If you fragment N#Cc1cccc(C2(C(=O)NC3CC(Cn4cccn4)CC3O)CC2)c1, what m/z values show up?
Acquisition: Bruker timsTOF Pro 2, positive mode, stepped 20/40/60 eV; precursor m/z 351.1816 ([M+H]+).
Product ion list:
142.066 100 <C10H8N+>, 333.171 74 <C20H21N4O+>, 115.055 61 <C9H7+>, 351.182 40 <C20H23N4O2+>, 116.051 28 <C8H6N+>, 79.054 25 <C6H7+>, 140.050 21 <C10H6N+>, 69.045 15 <C3H5N2+>, 77.039 13 <C6H5+>, 147.092 12 <C9H11N2+>, 283.145 11 <C17H19N2O2+>, 265.134 9 <C17H17N2O+>, 170.060 8 <C11H8NO+>, 144.079 4, 187.087 4 <C11H11N2O+>, 165.103 3 <C9H13N2O+>, 89.039 3, 97.065 2 <C6H9O+>
